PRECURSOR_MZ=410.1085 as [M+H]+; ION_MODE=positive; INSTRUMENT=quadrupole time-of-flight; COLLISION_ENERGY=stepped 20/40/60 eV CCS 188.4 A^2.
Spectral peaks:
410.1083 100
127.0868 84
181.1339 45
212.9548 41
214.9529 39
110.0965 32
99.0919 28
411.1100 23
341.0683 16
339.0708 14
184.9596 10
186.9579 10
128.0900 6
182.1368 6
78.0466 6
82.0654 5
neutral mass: 409.1001
precursor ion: C18H25BrN3O3+
fragments: 212.9548 C8H6BrO2+, 181.1339 C10H17N2O+, 127.0868 C6H11N2O+, 110.0965 C7H12N+, 99.0919 C5H11N2+
formula: C18H24BrN3O3
rdbe: 8
groups: amide; lactam; methoxy; tertiary amine; benzene ring; piperidine; aryl bromide
smiles: COc1ccc(Br)c(C(=O)NC2CCN(C3CCN(C)C3=O)CC2)c1
